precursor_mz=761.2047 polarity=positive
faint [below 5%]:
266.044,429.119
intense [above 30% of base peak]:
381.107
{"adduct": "[2M+H]+", "formula": "C18H15F3N2O4", "instrument": "Bruker timsTOF Pro 2", "collision_energy": "20 eV", "ccs": "265.5"}
